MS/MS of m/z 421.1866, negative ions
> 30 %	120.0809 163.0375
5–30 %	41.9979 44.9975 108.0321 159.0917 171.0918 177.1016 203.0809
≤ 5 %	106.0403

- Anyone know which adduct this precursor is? [M+HCOO]-
- Which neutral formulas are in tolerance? C19H30F2O3S (+0.1 ppm), C14H25FN6O5 (+3.6 ppm), C22H24N4O2 (-4.1 ppm); 35 CHNOPSFCl formulas within 5 ppm
- Which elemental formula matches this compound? C22H24N4O2
- Annotate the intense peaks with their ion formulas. 203.0809 C11H11N2O2-; 177.1016 C10H13N2O-; 171.0918 C11H11N2-; 163.0375 C7H5N3O2-; 159.0917 C10H11N2-; 120.0809 C8H10N-; 108.0321 C5H4N2O-; 41.9979 CNO-
- Substructure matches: amide, benzene ring, pyrazole
- What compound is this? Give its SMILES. c1ccccc1Cn1ncc(C(=O)NCC(=O)Nc2c(C)cccc2C)c1C
- MS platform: Orbitrap ID-X
- Which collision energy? NCE 60%
